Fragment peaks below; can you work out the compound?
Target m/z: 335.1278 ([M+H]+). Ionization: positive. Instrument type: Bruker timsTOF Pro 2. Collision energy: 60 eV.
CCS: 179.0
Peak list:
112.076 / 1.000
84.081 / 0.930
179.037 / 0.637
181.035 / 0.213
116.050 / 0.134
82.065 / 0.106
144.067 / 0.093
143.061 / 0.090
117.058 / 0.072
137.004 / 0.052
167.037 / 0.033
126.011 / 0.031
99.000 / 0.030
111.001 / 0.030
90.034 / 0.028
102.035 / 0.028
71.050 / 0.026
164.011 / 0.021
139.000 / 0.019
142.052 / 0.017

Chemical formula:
C16H19ClN4O2
Output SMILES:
C1CC(=O)N(C)C(C(=O)NCc2nc3cccc(Cl)c3n2C)C1
